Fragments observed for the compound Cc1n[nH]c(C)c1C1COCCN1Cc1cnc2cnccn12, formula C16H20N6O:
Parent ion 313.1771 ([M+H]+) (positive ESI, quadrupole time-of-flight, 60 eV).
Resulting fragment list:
+++, above 30% of base peak at m/z 109.077 [C6H9N2+].
++, 5-30% at m/z 120.056 [C6H6N3+] 132.057 [C7H6N3+].
+, below 5% at m/z 68.050 [C4H6N+] 93.046 [C5H5N2+].
CCS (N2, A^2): 169.4
